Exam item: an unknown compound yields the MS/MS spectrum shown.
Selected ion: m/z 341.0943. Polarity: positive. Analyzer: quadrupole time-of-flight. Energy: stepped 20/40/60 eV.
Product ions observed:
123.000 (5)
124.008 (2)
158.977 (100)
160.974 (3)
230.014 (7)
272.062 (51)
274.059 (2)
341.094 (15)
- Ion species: [M+H]+
- What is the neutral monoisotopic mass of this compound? 340.0858
- Can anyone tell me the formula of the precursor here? C15H19Cl2N4O+
- Peak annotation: 272.062 C13H16Cl2NO+; 230.014 C10H10Cl2NO+; 158.977 C7H5Cl2+; 123.000 C7H4Cl+
- State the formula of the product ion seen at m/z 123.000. C7H4Cl+
- Proposed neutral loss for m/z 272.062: C2H3N3
- Which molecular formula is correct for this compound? C15H18Cl2N4O
- how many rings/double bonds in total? 8
- Groups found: amide; benzene ring; aryl chloride
- Give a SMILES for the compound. CC(C)N(Cc1ccc(Cl)c(Cl)c1)C(=O)CCn1cncn1
- Annotated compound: N-[(3,4-dichlorophenyl)methyl]-N-(propan-2-yl)-3-(1H-1,2,4-triazol-1-yl)propanamide
